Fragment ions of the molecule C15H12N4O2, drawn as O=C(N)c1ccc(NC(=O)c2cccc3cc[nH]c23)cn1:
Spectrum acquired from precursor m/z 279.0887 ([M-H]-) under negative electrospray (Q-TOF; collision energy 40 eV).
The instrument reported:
MAJOR (above 30% of base peak): 116.0506 [C8H6N-] / 136.0518 [C6H6N3O-] / 236.0839 [C14H10N3O-]
MODERATE (5-30%): 93.0462 [C5H5N2-] / 193.0771 / 119.0245 [C6H3N2O-]
MINOR (below 5%): 219.0563 [C14H7N2O-] / 141.0458 [C9H5N2-]
